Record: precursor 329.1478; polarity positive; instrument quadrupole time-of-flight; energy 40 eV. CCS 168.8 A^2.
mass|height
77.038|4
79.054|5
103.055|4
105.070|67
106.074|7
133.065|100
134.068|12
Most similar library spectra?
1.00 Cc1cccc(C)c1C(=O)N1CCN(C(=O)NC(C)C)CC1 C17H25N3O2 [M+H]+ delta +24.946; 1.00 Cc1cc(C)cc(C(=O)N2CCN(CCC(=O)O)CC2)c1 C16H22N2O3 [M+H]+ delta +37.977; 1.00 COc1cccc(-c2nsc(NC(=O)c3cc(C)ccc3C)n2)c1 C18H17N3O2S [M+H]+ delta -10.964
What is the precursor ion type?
[M+H]+
Candidate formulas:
C8H22Cl2N10 (-0.2 ppm), C16H19F3N2O2 (+2.0 ppm), C13H26ClFN2O2S (+5.4 ppm), C19H16N6 (-9.5 ppm), C14H27F2O2PS (-9.8 ppm); 49 CHNOPSFCl formulas within 10 ppm
Formula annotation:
C16H19F3N2O2
Are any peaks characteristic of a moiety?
77.038 = phenyl
Structure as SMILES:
C1CN(CC(F)(F)F)C(=O)C1N(C)C(=O)c1c(C)cccc1C
What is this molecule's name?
N,2,6-trimethyl-N-[2-oxo-1-(2,2,2-trifluoroethyl)pyrrolidin-3-yl]benzamide
